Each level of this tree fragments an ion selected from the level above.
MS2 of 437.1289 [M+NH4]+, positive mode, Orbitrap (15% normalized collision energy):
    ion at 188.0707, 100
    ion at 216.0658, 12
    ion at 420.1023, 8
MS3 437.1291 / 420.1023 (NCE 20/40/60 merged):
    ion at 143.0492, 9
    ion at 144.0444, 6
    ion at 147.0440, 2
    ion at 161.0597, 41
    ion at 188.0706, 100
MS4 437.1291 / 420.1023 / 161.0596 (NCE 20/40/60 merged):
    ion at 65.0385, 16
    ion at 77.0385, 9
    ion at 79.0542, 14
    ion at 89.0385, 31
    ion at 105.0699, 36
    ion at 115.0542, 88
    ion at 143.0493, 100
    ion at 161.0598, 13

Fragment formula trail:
C19H22FN4O5S+, minus H3N gives C19H19FN3O5S+
FORMULA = C19H18FN3O5S
SMILES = Cc1ccc2c(c1)C(=O)N(C(C)C(=O)Nc1ccc(F)c(NS(C)(=O)=O)c1)C2=O
